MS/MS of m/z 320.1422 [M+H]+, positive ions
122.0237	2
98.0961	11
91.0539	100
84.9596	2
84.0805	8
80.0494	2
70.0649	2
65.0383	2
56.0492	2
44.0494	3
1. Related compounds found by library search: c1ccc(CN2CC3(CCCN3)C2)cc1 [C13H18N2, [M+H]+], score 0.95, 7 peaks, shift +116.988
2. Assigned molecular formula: C16H21N3O2S
3. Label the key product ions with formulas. 98.0961 C6H12N+; 91.0539 C7H7+; 84.0805 C5H10N+
4. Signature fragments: 91.0539 = benzyl/tropylium, 84.0805 = tetrahydropyridinium (piperidine type)
5. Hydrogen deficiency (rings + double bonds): 8
6. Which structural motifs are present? sulfonamide, benzene ring, piperidine, pyrazole
7. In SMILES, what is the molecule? CC1CCCN(S(=O)(=O)c2cnn(Cc3ccccc3)c2)C1
8. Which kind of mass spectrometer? Orbitrap ID-X
9. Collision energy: NCE 60
